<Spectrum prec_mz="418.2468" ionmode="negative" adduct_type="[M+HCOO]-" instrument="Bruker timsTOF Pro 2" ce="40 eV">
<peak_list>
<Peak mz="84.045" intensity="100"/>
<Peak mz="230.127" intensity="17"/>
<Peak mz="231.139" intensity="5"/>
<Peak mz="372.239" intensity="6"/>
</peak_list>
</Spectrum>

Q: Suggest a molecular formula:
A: C20H31N5O2
